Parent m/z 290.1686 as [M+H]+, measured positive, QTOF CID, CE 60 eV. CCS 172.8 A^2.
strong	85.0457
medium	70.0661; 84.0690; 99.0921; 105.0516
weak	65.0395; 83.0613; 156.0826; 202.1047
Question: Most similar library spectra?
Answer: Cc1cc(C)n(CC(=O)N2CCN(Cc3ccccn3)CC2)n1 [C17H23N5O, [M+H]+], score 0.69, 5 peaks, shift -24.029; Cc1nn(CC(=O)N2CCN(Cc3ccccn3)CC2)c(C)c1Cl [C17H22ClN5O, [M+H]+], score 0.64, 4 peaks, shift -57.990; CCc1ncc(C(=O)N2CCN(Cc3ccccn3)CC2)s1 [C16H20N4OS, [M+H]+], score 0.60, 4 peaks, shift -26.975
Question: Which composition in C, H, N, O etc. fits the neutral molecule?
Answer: C13H21F2N3O2
Question: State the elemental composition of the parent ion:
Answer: C13H22F2N3O2+
Question: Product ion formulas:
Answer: 202.1047 C10H14F2NO+; 105.0516 C5H7F2+; 99.0921 C5H11N2+; 85.0457 C5H6F+; 84.0690 C4H8N2+; 70.0661 C4H8N+
Question: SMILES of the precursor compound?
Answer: CNC(=O)CN1CCN(C(=O)C2CCC(F)(F)C2)CC1
